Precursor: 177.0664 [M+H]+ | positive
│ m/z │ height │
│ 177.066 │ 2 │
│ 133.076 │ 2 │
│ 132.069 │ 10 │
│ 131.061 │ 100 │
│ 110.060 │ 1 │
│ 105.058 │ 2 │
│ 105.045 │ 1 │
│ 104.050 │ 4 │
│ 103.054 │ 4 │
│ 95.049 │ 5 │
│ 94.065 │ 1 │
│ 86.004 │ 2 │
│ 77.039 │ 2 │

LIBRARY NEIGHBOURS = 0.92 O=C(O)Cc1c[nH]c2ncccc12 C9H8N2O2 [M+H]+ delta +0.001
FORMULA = C9H8N2O2
PRECURSOR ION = C9H9N2O2+
NEUTRAL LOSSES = CH2O2 (formic acid (or H2O + CO)) to 131.061
NAME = 2-(1H-indazol-6-yl)acetic acid
SMILES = O=C(O)Cc1ccc2cn[nH]c2c1
INSTRUMENT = Orbitrap ID-X
COLLISION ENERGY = NCE 45
